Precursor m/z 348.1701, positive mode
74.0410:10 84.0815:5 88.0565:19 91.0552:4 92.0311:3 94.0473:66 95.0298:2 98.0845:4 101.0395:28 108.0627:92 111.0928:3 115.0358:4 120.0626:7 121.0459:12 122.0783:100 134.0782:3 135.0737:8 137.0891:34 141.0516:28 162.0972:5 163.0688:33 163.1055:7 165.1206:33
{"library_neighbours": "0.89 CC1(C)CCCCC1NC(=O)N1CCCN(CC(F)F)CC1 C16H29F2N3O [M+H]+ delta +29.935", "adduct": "[M+H]+", "formula": "C16H21F4N3O", "fragments": "163.0688 C6H9F2N2O+, 137.0891 C5H11F2N2+, 122.0783 C5H10F2N+, 108.0627 C4H8F2N+, 94.0473 C3H6F2N+", "smiles": "C1CN(CC(F)F)CCN(C(=O)NC(C)c2cccc(F)c2F)C1", "instrument": "Bruker timsTOF Pro 2", "collision_energy": "60 eV", "ccs": "172.0"}
